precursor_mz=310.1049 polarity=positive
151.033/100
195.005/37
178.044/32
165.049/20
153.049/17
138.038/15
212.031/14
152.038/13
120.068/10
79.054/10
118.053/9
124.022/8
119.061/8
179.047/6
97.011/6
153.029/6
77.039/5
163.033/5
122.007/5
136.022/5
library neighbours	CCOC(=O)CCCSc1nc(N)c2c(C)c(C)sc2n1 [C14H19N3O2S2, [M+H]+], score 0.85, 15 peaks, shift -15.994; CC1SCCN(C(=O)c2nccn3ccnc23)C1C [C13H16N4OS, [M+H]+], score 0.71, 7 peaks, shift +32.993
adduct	[M+H]+
neutral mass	309.0970
candidate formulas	C7H16F4N5O2P (-0.5 ppm), C14H19N3OS2 (+2.2 ppm), C13H15N3O6 (+5.0 ppm), C8H16ClN7O4 (+7.7 ppm); 49 CHNOPSFCl formulas within 10 ppm
formula	C14H19N3OS2
rdbe	7
groups	thioether; thiophene; pyrimidine
smiles	Cc1sc2nc(SCC3CCCCO3)nc(N)c2c1C
instrument	Bruker timsTOF Pro 2
collision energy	60 eV
ccs	168.7
